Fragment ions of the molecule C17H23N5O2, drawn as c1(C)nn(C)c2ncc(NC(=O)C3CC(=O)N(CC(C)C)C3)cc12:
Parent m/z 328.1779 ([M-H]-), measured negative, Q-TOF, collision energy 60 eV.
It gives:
strong (>30%): 105.033 [C7H5O-] 146.060
medium (5-30%): 120.058 126.093 [C7H12NO-] 161.083 [C8H9N4-] 173.047 [C8H5N4O-] 215.095 [C11H11N4O-]
weak (<5%): 91.031 [C5H3N2-] 145.040 145.051 [C7H5N4-] 213.077 [C11H9N4O-]
Ion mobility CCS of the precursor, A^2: 199.8
